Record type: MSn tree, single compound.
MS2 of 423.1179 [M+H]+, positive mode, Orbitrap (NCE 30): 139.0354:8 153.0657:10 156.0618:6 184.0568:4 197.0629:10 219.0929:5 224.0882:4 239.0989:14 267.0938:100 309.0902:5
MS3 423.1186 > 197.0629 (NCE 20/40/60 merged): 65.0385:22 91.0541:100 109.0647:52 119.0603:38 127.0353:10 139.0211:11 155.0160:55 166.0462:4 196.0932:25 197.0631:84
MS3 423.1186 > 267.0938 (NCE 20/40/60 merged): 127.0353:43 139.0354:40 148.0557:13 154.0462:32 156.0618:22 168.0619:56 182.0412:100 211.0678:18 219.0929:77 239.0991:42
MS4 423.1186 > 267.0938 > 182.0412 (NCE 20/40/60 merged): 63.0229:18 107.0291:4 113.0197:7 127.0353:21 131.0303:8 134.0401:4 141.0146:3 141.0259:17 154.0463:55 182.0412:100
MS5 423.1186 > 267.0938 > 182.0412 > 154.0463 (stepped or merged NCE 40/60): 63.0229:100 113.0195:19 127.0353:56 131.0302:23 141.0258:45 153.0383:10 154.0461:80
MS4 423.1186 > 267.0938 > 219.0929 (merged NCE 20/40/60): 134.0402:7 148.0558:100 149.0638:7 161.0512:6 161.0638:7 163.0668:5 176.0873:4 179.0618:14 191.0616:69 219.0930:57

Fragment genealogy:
C20H21F2N2O4S+ -(C10H8F2N2O2)-> C10H13O2S+
C20H21F2N2O4S+ -(C7H8O2S)-> C13H13F2N2O2+ -(C4H7NO)-> C9H6F2NO+ -(CO)-> C8H6F2N+
C20H21F2N2O4S+ -(C7H8O2S)-> C13H13F2N2O2+ -(CHFO)-> C12H12FN2O+
Question: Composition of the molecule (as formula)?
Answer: C20H20F2N2O4S
Question: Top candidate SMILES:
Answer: c1cc(F)cc(F)c1C1(C)NC(=O)N(CCCS(=O)(=O)c2ccc(C)cc2)C1=O
Question: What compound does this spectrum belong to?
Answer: 5-(2,4-difluorophenyl)-5-methyl-3-[3-(4-methylbenzenesulfonyl)propyl]imidazolidine-2,4-dione
